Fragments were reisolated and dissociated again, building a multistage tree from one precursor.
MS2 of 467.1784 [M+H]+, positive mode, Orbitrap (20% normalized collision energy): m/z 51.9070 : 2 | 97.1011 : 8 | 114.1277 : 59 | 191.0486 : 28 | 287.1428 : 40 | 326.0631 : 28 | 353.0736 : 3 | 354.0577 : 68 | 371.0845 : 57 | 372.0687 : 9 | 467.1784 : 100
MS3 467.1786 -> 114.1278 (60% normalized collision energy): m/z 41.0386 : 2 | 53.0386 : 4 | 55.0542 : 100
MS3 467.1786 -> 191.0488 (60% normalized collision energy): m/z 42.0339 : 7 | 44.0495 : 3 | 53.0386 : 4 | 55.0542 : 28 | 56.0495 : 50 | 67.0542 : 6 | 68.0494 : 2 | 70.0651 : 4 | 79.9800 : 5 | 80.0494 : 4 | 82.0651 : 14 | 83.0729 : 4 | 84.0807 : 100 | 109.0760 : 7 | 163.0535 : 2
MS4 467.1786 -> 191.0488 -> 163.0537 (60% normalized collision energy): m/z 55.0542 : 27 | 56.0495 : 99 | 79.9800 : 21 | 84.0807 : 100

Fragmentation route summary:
C21H31N4O4S2+ -(C14H15N3O4S2)-> C7H16N+
C21H31N4O4S2+ -(C15H20N2OS)-> C6H11N2O3S+ -(CO)-> C5H11N2O2S+
Which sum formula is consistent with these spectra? C21H30N4O4S2. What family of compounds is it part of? Piperidines / Piperidinecarboxylic acids and derivatives. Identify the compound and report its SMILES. CCc1nc(-c2csc(S(=O)(=O)N3CCCC(C(=O)NC4CCC(C)CC4)C3)c2)no1. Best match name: 1-{[4-(5-ETHYL-1,2,4-OXADIAZOL-3-YL)THIOPHEN-2-YL]SULFONYL}-N-(4-METHYLCYCLOHEXYL)PIPERIDINE-3-CARBOXAMIDE.
